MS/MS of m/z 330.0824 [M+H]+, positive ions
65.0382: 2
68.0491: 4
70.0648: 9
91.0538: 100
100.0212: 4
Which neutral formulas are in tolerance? C9H17ClF5N3S (-0.2 ppm), C7H14ClF2N9S (+0.5 ppm), C14H19NO4S2 (-1.3 ppm), C14H11N5O5 (-2.7 ppm), C11H18Cl2F5N (+4.5 ppm); 34 CHNOPSFCl formulas within 5 ppm. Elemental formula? C14H19NO4S2. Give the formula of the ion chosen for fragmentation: C14H20NO4S2+. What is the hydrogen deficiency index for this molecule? 6. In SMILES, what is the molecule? COC(=O)CSC1CCN(S(=O)(=O)Cc2ccccc2)C1. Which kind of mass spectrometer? Orbitrap ID-X. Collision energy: NCE 60%.
